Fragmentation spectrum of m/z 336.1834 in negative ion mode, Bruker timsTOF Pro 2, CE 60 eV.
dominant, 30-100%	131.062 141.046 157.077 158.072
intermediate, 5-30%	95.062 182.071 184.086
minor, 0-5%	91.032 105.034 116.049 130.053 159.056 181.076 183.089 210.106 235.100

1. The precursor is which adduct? [M-H]-
2. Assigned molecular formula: C19H23N5O
3. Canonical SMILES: CCn1cc(C2OCCCC2Nc2ncnc3c(C)cccc23)cn1
